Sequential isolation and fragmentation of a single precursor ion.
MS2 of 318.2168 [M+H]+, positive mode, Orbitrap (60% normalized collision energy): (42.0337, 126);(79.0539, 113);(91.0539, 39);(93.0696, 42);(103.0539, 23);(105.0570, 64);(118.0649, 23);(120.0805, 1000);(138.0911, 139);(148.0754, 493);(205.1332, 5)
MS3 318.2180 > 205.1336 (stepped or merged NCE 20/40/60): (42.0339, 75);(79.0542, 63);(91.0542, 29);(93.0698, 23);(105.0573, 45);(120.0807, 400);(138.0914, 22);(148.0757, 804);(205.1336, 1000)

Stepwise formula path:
C18H28N3O2+ -(C6H11NO)-> C12H17N2O+
FORMULA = C18H27N3O2
SMILES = CN(C)c1cccc(C(=O)N2CCCN(C3CCOC3)CC2)c1
